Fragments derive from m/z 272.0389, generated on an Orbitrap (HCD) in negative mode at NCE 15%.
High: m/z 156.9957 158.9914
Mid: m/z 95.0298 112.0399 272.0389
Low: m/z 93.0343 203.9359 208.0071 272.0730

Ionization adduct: [M-H]-. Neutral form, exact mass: 273.0471. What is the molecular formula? C11H12FNO4S. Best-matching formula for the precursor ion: C11H11FNO4S-. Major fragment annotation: 112.0399 C5H6NO2-, 95.0298 C6H4F-. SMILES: C1(C(=O)O)CCCN1S(=O)(=O)c1ccccc1F.
